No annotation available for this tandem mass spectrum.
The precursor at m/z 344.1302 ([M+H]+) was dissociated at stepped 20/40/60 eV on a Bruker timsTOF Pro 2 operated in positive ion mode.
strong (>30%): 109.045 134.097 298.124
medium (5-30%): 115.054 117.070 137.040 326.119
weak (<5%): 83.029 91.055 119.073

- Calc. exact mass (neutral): 343.1220
- Precursor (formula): C19H19FNO4+
- Main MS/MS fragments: 298.124 C18H17FNO2+; 134.097 C9H12N+; 109.045 C7H6F+
- Peak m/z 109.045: C7H6F+
- Which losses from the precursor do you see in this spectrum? CH2O2 (formic acid (or H2O + CO)) to 298.124
- Are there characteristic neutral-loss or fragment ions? 109.045 = fluorobenzyl; 91.055 = benzyl/tropylium
- Candidate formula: C19H18FNO4
- Rings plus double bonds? 11
- Which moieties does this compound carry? carboxylic acid, amide, benzene ring, aryl fluoride
- Suggested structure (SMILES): CC(CNC(=O)C1Cc2cc(F)ccc2O1)(C(=O)O)c1ccccc1
